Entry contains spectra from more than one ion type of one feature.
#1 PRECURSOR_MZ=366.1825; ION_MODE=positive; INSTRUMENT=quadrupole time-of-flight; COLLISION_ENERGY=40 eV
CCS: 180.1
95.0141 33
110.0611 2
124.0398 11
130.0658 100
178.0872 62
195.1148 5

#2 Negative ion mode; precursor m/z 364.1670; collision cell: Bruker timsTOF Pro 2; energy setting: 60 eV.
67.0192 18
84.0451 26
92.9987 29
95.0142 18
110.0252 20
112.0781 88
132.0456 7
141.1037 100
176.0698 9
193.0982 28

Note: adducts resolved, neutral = 365.1752 from 366.1825 as [M+H]+; 365.1743 from 364.1670 as [M-H]-.
FORMULA: C21H23N3O3
FRAGMENTS: from the [M-H]- precursor, 193.0982 C10H13N2O2-, 141.1037 C7H13N2O-, 112.0781 C6H10NO-, 92.9987 C5HO2-, 84.0451 C4H6NO-
SMILES: O=C(CCc1c[nH]c2ccccc12)NC1CCN(C(=O)c2ccco2)CC1
